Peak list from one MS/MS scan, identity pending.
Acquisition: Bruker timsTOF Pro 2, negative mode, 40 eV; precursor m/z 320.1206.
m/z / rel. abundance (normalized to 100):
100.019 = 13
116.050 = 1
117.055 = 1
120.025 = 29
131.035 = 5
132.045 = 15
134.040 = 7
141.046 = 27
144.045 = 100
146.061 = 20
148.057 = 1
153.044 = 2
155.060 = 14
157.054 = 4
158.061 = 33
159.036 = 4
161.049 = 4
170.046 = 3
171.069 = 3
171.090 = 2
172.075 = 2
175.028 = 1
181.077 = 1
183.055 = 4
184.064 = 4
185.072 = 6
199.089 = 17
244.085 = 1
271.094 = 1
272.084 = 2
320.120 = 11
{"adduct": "[M-H]-", "neutral_mass": "321.1277", "precursor_ion": "C19H15FN3O-", "fragments": "158.061 C10H8NO-; 144.045 C9H6NO-; 120.025 C7H3FN-", "formula": "C19H16FN3O", "rdbe": "13", "groups": "lactam, tertiary amine, nitrile, benzene ring, pyrrolidine, aryl fluoride", "smiles": "N#Cc1ccc(CN2CCC3(C2)C(=O)Nc2ccccc23)c(F)c1"}
